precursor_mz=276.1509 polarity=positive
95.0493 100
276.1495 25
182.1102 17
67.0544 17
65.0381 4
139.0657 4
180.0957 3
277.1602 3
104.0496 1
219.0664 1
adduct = [M+H-CH3OH]+
neutral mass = 307.1696
candidate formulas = C16H22FN3O2 (+0.8 ppm), C13H23F2N3O3 (-3.0 ppm), C11H22F5N3O (+5.0 ppm), C15H27ClFNO2 (-5.2 ppm), C14H21F4N3 (+8.7 ppm); 15 CHNOPSFCl formulas within 10 ppm
formula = C16H22FN3O2
fragments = 182.1102 C9H13FN3+, 139.0657 C7H8FN2+, 95.0493 C6H7O+, 67.0544 C5H7+, 65.0381 C5H5+
smiles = Fc1ccc(N2CCN(C(=O)C3(OC)CCCC3)CC2)nc1
name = 1-(5-fluoropyridin-2-yl)-4-(1-methoxycyclopentanecarbonyl)piperazine
instrument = Bruker timsTOF Pro 2
collision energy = 20/40/60 eV combined
ccs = 159.1
